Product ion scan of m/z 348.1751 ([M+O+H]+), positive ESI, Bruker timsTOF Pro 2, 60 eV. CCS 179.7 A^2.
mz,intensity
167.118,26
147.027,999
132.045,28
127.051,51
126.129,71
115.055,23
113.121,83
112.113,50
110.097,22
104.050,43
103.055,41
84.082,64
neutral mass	331.1718
candidate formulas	C14H28ClF2NO3 (+1.0 ppm), C17H30ClNOS (-2.3 ppm), C18H25N3OS (+3.2 ppm), C18H22FN3O2 (+10.0 ppm); 35 CHNOPSFCl formulas within 10 ppm
formula	C18H25N3OS
groups	tertiary amine; urea; benzene ring; thiophene
smiles	CN1CCCCC(CNC(=O)NCc2cc3ccccc3s2)C1
